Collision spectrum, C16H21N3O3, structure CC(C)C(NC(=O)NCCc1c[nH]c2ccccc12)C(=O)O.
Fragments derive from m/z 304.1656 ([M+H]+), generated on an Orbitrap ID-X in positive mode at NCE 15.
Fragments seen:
Large (over 30%): 118.086 [C5H12NO2+],187.086 [C11H11N2O+]
Medium (5 to 30%): 72.080 [C4H10N+],144.080 [C10H10N+]
